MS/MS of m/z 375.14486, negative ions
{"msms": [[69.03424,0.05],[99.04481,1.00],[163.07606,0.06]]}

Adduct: [M-H]-
Candidate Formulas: C20H24O7 (-0.2 ppm), C16H29ClN4S2 (-0.2 ppm), C17H25FO8 (-3.2 ppm); 52 CHNOPSFCl formulas within 5 ppm
Formula: C20H24O7
Smiles: CC=C(C)C(=O)OC1C(=C)CC(=O)C2OC2(C)CC2OC(=O)C(=C)C2C1O
Instrument: Orbitrap ID-X
Collision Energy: NCE 60
